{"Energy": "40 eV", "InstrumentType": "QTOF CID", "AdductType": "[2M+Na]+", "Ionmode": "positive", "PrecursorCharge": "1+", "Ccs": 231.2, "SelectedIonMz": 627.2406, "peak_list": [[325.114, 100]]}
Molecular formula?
C14H17F3N2O2
